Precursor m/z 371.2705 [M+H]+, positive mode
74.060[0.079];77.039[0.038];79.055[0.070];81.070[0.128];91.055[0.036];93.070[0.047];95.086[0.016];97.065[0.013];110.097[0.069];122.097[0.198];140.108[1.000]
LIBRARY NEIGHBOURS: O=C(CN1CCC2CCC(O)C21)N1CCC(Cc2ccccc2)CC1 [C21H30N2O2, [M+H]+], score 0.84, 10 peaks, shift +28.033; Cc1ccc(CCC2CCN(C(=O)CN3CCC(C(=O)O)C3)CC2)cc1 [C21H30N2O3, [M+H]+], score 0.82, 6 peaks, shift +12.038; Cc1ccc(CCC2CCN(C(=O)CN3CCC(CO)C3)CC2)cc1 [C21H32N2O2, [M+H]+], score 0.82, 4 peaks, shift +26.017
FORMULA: C23H34N2O2
FRAGMENTS: 140.108 C8H14NO+; 122.097 C8H12N+; 81.070 C6H9+
GROUPS: amide, alcohol, tertiary amine, benzene ring, piperidine, pyrrolidine
SMILES: C12CN(CC(=O)N3CCC(CCc4ccc(C)cc4)CC3)CC1CCC2O
INSTRUMENT: Bruker timsTOF Pro 2
COLLISION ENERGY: 60 eV
CCS: 205.8
